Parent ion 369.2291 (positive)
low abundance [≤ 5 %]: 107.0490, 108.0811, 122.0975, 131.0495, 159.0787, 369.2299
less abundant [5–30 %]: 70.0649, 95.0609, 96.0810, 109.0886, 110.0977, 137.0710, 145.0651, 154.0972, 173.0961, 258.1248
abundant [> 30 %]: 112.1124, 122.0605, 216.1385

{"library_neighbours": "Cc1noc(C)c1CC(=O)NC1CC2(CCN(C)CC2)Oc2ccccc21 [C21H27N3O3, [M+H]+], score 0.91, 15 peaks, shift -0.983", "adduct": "[M+H]+", "formula": "C21H28N4O2", "smiles": "CN1CCC2(CC1)CC(NC(=O)CCc1ccnn1C)c1ccccc1O2", "instrument": "Bruker timsTOF Pro 2", "collision_energy": "40 eV", "ccs": "182.1"}
